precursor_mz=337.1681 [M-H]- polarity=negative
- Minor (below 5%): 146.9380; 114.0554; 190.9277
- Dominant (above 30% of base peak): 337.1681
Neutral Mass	338.1754
Formula	C16H23FN4O3
Smiles	CC(C)c1nc(N2CCN(C(=O)C3CCOC3)CC2)[nH]c(=O)c1F
Instrument	Orbitrap ID-X
Collision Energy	NCE 20%
